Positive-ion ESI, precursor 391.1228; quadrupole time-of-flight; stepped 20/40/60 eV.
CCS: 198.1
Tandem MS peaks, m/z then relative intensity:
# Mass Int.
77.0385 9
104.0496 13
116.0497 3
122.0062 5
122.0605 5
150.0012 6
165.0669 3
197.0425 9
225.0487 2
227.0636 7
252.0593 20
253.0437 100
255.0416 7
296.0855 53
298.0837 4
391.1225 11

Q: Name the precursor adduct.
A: [M+H]+
Q: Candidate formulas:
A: C21H18N4O2S (+1.2 ppm), C12H17F2N8O3P (+6.6 ppm), C20H23Cl2F3 (+6.7 ppm), C17H14N10S (+8.1 ppm), C20H17F3N2O3 (-9.2 ppm); 156 CHNOPSFCl formulas within 10 ppm
Q: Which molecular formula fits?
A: C21H18N4O2S
Q: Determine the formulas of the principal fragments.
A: 296.0855 C16H14N3OS+, 253.0437 C14H9N2OS+, 252.0593 C14H10N3S+
Q: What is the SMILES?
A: n1c(-c2cccs2)c(C(=O)NCCn2ccccc2=O)cn1-c1ccccc1
